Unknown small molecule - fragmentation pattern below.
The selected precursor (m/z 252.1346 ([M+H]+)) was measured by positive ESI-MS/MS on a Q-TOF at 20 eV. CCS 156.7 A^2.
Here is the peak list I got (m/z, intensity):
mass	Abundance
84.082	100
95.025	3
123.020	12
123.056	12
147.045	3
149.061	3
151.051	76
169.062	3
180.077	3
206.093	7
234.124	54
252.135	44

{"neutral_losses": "H2O (water) to 234.124", "formula": "C12H17N3O3", "smiles": "CCOc1cnc(C(=O)N2CCCC2CO)cn1", "name": "[(2R)-1-(5-ethoxypyrazine-2-carbonyl)pyrrolidin-2-yl]methanol"}
